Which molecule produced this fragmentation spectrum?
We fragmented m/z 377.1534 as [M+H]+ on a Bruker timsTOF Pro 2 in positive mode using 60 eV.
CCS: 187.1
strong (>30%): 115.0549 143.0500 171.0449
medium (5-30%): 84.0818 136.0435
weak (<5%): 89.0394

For [M+H]+ the neutral molecule weighs 377.1534 - 1.0073 = 376.1461.
109 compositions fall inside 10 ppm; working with C19H24N2O4S (+1.2 ppm; RDBE 9).
Reading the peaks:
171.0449 C11H7O2+, loss of C8H18N2O2S
143.0500 C10H7O+, loss of C9H18N2O3S
136.0435 C4H10NO2S+, loss of C15H15NO2
115.0549 C9H7+, loss of C10H18N2O4S
84.0818 C5H10N+, loss of C14H15NO4S; tetrahydropyridinium (piperidine type)
Portions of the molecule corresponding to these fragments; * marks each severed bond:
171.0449 *C(=O)c1ccc2ccccc2c1O
143.0500 *c1ccc2ccccc2c1O
84.0818 *C1CCN(*)CC1
Assigned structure CCCS(=O)(=O)N1CCC(NC(=O)c2ccc3ccccc3c2O)CC1; molecular formula C19H24N2O4S.
